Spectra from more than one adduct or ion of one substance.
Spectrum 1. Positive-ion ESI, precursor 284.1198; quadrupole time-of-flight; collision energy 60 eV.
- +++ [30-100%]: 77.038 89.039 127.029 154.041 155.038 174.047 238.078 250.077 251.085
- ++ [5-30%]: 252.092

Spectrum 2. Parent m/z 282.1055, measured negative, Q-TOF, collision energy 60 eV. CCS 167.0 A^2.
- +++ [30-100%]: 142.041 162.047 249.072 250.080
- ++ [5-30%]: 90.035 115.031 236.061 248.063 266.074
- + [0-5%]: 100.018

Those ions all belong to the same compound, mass 283.1125 from 284.1198 as [M+H]+, 283.1128 from 282.1055 as [M-H]-.
Composition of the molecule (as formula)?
C16H14FN3O
Fragment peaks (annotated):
from the [M-H]- precursor, 250.080 C15H9FN3-, 249.072 C15H8FN3-, 248.063 C15H7FN3-, 162.047 C8H5FN3-, 142.041 C8H4N3-
Putative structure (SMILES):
COCc1cccc(Nc2ncnc3c(F)cccc23)c1
What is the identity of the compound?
8-fluoro-N-[3-(methoxymethyl)phenyl]quinazolin-4-amine
